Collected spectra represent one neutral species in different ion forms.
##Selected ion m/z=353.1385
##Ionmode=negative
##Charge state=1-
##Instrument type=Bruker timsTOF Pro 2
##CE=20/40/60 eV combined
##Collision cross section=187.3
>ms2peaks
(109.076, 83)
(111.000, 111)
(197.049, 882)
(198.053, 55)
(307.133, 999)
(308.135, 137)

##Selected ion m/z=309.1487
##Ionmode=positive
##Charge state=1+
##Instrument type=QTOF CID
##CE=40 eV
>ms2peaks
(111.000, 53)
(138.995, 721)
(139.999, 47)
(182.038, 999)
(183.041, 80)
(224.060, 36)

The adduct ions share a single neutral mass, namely 308.1403 from 353.1385 as [M+HCOO]-, 308.1414 from 309.1487 as [M+H]+.
FORMULA: C15H21ClN4O
FRAGMENTS: from the [M+H]+ precursor, 224.060 C10H11ClN3O+, 182.038 C9H9ClNO+, 138.995 C7H4ClO+, 111.000 C6H4Cl+
SMILES: CC(NC(N)=NCCNC(=O)c1ccc(Cl)cc1)C1CC1
